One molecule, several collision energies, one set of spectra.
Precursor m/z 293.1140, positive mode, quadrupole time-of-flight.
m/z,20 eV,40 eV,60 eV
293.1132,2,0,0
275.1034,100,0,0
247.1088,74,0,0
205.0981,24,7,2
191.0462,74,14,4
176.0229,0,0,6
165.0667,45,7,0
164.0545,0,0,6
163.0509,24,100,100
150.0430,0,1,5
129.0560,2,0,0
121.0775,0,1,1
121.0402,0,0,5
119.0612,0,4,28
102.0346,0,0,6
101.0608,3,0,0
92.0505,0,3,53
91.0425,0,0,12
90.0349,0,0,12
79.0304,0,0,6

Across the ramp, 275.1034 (C14H15N2O4+) is the base peak at the low end and 163.0509 (C8H7N2O2+) at the high end.
{"adduct": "[M+H]+", "fragments": "275.1034 C14H15N2O4+; 247.1088 C13H15N2O3+; 205.0981 C11H13N2O2+; 191.0462 C9H7N2O3+; 165.0667 C8H9N2O2+; 163.0509 C8H7N2O2+; 119.0612 C7H7N2+; 92.0505 C6H6N+", "formula": "C14H16N2O5", "smiles": "Cn1c(=O)oc2cc(NC(=O)CC(C)(C)C(=O)O)ccc21"}
